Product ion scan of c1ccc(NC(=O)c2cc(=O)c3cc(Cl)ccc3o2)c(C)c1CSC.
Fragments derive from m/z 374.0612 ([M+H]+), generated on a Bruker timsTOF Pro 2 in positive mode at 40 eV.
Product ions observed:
BEGIN PEAKS
[119.073, 24],
[121.065, 23],
[123.000, 26],
[142.065, 29],
[144.081, 30],
[146.061, 26],
[154.990, 42],
[172.075, 26],
[181.006, 100],
[198.056, 33],
[298.063, 61],
[311.035, 51],
[326.059, 59]
END PEAKS
